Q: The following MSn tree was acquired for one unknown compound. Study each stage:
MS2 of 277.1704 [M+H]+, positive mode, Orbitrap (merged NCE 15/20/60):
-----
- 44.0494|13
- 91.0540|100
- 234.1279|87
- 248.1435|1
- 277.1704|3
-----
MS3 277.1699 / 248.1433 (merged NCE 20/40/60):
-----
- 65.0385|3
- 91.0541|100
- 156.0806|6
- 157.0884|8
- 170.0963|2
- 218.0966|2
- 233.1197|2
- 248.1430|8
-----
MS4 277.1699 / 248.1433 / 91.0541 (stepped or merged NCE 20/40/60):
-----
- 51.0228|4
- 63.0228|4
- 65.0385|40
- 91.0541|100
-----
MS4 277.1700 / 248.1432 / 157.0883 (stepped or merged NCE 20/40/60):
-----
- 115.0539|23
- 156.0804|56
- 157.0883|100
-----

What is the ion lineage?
C19H21N2+, minus CH3N gives C18H18N+, minus C11H11N gives C7H7+
C19H21N2+, minus CH3N gives C18H18N+, minus C7H7 gives C11H11N+
Formula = C19H20N2
Name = Mebhydrolin
Smiles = CN1CCc2c(c3ccccc3n2Cc2ccccc2)C1
